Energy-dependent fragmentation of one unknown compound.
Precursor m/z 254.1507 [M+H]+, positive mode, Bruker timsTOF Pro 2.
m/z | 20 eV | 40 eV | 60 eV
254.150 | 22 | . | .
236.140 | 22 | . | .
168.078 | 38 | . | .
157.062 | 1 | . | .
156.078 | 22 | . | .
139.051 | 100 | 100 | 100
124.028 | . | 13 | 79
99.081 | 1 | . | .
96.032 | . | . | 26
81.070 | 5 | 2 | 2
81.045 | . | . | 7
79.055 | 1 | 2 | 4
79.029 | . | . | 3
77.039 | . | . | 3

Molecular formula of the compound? C12H19N3O3
2D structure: COc1cc(C(=O)N2CCC(O)C2(C)C)nn1C
